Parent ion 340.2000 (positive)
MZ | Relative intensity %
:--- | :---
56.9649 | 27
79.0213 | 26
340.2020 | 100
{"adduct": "[M+Na]+", "formula": "C18H27N3O2", "instrument": "Orbitrap ID-X", "collision_energy": "merged NCE 20/45/60"}
